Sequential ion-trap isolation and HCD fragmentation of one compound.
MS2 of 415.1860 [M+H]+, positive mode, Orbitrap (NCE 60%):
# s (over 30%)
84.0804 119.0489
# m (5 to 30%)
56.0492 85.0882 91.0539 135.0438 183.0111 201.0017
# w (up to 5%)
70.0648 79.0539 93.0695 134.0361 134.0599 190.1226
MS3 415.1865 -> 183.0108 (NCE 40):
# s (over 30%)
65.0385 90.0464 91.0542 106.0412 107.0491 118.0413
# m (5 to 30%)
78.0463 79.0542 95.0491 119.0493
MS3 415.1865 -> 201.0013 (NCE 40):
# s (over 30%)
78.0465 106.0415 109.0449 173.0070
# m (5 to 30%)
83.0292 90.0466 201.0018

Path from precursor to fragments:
C20H29F2N2O3S+ -(C12H22F2N2)-> C8H7O3S+
Q: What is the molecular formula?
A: C20H28F2N2O3S
Q: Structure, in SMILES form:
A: Cc1ccc(S(=O)(=O)N2CCCCC2)cc1C(=O)NCC1CCC(F)(F)CC1
